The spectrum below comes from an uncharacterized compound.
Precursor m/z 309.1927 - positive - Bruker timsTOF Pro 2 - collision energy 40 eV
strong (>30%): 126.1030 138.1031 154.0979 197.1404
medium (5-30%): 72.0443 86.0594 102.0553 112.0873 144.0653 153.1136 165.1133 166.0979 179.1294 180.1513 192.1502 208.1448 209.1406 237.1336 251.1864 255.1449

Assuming [M+H]+, subtracting the adduct gives 309.1927 - 1.0073 = 308.1854 Da for the neutral.
Candidate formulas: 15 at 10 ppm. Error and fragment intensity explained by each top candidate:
C15H24N4O3 +1.9 ppm, 100%
C13H29N2O4P -3.5 ppm, 100%
C9H25N8O2P +5.2 ppm, 91%
C13H21FN8 -6.2 ppm, 91%
C10H22F2N8O -9.9 ppm, 82%
Tie-break: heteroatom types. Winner C15H24N4O3 (+1.9 ppm, RDBE 6); runner-up C13H29N2O4P needs more element kinds.
Annotated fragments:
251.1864 C13H23N4O+, loss of C2H2O2
197.1404 C9H17N4O+, loss of C6H8O2
179.1294 C9H15N4+, loss of C6H10O3
154.0979 C7H12N3O+, loss of C8H13NO2
138.1031 C7H12N3+, loss of C8H13NO3
126.1030 C6H12N3+, loss of C9H13NO3
102.0553 C4H8NO2+, loss of C11H17N3O
Putative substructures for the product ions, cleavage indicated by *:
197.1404 *N1CCOC(c2nc(CCC)n[nH]2)C1
138.1031 *CC(*)c1nc(CCC)n[nH]1
126.1030 *C(*)c1nc(CCC)n[nH]1
Formula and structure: C15H24N4O3; CCCc1n[nH]c(C2CN(C(=O)COCC3CC3)CCO2)n1
Note: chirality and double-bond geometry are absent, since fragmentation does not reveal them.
